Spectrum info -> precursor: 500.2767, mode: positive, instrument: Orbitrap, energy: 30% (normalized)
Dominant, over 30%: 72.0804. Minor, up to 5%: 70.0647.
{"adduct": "[M+H]+", "neutral_mass": "499.2696", "candidate_formulas": "C28H33N7O2 (-0.3 ppm), C20H43ClN5O5P (+0.8 ppm), C23H41F3NO5P (+4.0 ppm), C29H42NO2PS (+4.1 ppm); 75 CHNOPSFCl formulas within 5 ppm", "formula": "C28H33N7O2", "precursor_ion": "C28H34N7O2+", "fragments": "72.0804 C4H10N+", "name": "osimertinib", "smiles": "C=CC(=O)Nc1cc(Nc2nccc(-c3cn(C)c4ccccc34)n2)c(OC)cc1N(C)CCN(C)C"}
